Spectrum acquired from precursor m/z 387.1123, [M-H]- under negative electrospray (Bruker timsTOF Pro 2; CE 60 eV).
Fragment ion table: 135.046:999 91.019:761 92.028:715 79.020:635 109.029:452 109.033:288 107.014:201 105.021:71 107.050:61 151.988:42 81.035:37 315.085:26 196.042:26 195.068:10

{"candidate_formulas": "C20H21ClN2O4 (+1.5 ppm), C14H27F2N2O2PS2 (-6.1 ppm), C15H17N8O3P (+8.9 ppm); 150 CHNOPSFCl formulas within 10 ppm", "formula": "C20H21ClN2O4", "groups": "amide; benzene ring; aryl chloride", "smiles": "c1ccc(C(=O)Nc2ccc(C(=O)N(CC)CC)c(Cl)c2)c2c1OCCO2", "name": "N-[3-chloro-4-(diethylcarbamoyl)phenyl]-2,3-dihydro-1,4-benzodioxine-5-carboxamide"}
